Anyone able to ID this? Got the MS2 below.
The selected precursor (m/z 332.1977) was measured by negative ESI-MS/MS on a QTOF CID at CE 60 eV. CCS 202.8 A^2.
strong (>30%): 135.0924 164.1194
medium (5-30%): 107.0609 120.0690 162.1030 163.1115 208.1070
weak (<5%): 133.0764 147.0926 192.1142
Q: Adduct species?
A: [M-H]-
Q: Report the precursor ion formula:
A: C18H26N3O3-
Q: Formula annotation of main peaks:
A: 164.1194 C9H14N3-, 162.1030 C9H12N3-, 135.0924 C8H11N2-, 120.0690 C7H8N2-, 107.0609 C6H7N2-
Q: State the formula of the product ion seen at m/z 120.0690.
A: C7H8N2-
Q: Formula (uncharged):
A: C18H27N3O3
Q: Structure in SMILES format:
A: CCOC(=O)c1[nH]c(C2CCN(C(=O)C3CC3(C)C)CC2)nc1C
